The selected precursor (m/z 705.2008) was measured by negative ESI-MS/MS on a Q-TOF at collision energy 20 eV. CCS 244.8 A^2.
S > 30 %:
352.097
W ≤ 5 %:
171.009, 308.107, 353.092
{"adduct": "[2M-H]-", "neutral_mass": "353.1045", "formula": "C15H19N3O5S", "smiles": "CCCCc1cc(NS(=O)(=O)c2ccc(OC)c(C(=O)O)c2)[nH]n1"}
